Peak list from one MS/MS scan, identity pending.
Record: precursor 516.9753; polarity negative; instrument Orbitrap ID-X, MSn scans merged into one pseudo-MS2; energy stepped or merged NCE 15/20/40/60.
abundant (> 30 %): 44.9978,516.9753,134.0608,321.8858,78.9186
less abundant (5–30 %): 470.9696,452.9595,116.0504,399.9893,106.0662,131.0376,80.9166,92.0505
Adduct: [M+HCOO]-
Formula: C21H18Br2N2O
Class: Benzenoids > Benzene and substituted derivatives > Biphenyls and derivatives
Smiles: OC(CNc1ccccc1)Cn1c2ccc(Br)cc2c2cc(Br)ccc21
Name: P7C3
